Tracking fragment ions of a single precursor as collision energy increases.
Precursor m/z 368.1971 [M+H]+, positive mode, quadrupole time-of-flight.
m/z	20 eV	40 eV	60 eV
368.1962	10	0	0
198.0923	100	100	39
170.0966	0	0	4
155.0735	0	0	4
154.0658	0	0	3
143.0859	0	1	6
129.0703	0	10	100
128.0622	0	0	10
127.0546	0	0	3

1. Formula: C21H25N3O3
2. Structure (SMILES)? Cc1cccc(-c2ccc(C(=O)NC3C(=O)NCC34CCOCC4)n2C)c1
